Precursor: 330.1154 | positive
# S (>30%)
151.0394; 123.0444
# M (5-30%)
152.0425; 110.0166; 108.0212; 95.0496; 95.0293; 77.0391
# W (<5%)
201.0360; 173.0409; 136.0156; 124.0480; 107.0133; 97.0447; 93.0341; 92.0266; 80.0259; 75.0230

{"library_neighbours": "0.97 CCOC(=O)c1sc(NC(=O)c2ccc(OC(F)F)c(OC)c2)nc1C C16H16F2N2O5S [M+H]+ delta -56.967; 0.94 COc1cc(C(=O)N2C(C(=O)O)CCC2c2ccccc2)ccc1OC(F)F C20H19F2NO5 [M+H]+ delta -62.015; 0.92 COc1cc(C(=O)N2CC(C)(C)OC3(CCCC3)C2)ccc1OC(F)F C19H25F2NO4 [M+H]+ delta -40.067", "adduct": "[M+H]+", "neutral_mass": "329.1075", "formula": "C15H17F2NO5", "groups": "carboxylic acid, amide, methoxy, benzene ring, piperidine", "smiles": "COc1cc(C(=O)N2CCC(C(=O)O)CC2)ccc1OC(F)F", "instrument": "Bruker timsTOF Pro 2", "collision_energy": "60 eV", "ccs": "175.1"}
